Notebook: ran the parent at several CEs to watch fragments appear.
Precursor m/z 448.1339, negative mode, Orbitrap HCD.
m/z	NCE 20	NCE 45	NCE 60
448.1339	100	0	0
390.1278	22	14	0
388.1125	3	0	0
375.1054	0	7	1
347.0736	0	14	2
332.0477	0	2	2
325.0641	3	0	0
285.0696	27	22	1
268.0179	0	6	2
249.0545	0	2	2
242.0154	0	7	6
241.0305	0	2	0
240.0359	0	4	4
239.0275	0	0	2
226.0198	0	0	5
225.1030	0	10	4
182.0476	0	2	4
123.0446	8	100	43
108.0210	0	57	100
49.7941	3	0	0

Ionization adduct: [M-H]-
Chemical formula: C24H23N3O4S
In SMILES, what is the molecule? N1(C(C)C)C(=O)c2cccnc2Sc2cc(NC(=O)COc3ccccc3OC)ccc21
